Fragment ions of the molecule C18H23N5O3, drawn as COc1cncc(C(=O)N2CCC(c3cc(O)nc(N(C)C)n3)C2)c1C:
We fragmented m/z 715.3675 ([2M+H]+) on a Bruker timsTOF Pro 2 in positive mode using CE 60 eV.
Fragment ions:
91.0550  141
92.0490  346 = C6H6N+
96.0819  97 = C6H10N+
150.0559  564 = C8H8NO2+
216.1383  157
358.1872  999 = C18H24N5O3+
CCS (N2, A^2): 246.1
